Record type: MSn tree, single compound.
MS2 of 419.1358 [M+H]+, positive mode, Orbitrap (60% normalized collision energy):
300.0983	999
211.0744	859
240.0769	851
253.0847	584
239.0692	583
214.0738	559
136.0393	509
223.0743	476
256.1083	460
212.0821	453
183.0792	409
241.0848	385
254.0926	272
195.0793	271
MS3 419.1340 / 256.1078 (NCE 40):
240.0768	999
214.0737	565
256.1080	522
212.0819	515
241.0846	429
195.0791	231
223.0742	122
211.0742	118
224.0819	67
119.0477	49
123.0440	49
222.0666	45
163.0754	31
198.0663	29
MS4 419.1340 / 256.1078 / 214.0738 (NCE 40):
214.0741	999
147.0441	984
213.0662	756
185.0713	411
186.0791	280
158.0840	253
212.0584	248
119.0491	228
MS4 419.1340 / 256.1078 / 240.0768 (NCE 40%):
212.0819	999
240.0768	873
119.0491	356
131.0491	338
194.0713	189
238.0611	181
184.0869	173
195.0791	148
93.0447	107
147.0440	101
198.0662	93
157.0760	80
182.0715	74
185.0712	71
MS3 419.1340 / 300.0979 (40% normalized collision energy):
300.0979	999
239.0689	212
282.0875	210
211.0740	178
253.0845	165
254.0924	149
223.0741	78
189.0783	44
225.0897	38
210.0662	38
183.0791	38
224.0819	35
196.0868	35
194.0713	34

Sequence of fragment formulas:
C22H19N4O5+, minus C8H5NO3 gives C14H14N3O2+, minus C2H4N gives C12H10N2O2+
C22H19N4O5+, minus C8H5NO3 gives C14H14N3O2+, minus CH4 gives C13H10N3O2+
Formula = C22H18N4O5
Smiles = COc1ccc(-c2ccnc3cc(C(=O)Nc4ccc5c(c4)OCO5)nn23)cc1OC
Name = N-(2H-1,3-BENZODIOXOL-5-YL)-7-(3,4-DIMETHOXYPHENYL)PYRAZOLO[1,5-A]PYRIMIDINE-2-CARBOXAMIDE
